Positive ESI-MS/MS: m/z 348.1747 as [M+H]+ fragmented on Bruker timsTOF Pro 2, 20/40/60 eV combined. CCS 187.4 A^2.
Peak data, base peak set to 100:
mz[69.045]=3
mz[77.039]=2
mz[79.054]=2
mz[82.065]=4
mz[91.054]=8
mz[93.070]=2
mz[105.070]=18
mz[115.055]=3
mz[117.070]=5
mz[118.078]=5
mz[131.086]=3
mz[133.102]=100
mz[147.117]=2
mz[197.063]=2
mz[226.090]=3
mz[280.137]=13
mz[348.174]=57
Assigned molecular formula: C18H25N3O2S
Please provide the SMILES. Cc1cc(C)c(C)c(S(=O)(=O)N2CCC(n3ccnc3)CC2)c1C
